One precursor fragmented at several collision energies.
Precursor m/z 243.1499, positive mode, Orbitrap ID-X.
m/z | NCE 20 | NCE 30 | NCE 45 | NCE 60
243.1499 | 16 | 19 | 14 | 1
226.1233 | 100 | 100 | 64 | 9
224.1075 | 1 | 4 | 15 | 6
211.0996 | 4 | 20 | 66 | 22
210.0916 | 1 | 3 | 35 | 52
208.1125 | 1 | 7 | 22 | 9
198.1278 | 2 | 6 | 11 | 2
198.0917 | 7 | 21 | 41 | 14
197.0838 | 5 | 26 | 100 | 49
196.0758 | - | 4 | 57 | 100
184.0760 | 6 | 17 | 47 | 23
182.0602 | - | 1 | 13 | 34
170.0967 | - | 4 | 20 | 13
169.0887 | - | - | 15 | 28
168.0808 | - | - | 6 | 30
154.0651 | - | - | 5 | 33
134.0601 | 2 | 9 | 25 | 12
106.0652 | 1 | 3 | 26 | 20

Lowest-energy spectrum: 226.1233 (C15H16NO+) on top. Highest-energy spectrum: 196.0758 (C13H10NO+) on top.
Q: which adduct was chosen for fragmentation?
[M+H]+
Assign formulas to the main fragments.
226.1233 C15H16NO+; 211.0996 C14H13NO+; 210.0916 C14H12NO+; 208.1125 C15H14N+; 198.1278 C14H16N+; 198.0917 C13H12NO+; 197.0838 C13H11NO+; 196.0758 C13H10NO+
Formula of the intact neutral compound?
C15H18N2O
Chemical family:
Organoheterocyclic compounds > Quinolines and derivatives > Quinolones and derivatives
Assigned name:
Huperzine A
Tentative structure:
CC=C1C2C=C(C)CC1(N)c1ccc(=O)[nH]c1C2
